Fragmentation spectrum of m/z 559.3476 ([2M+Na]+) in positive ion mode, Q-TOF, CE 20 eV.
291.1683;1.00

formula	C14H24N2O3
precursor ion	C28H48N4NaO6+
rdbe	4
